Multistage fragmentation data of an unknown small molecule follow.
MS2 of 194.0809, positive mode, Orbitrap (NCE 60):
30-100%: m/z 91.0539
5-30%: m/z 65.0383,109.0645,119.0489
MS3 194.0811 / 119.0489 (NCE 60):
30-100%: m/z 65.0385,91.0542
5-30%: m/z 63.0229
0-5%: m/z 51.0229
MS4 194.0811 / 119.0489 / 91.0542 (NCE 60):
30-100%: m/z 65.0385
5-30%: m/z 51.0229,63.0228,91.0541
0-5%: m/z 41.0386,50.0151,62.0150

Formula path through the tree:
C10H12NO3+, minus C2H5NO2 gives C8H7O+, minus CO gives C7H7+
adduct	[M+H]+
formula	C10H11NO3
class	Benzenoids > Benzene and substituted derivatives > Benzoic acids and derivatives
smiles	c1ccc(C(=O)NCC(=O)O)c(C)c1
name	2-Methylhippuric acid
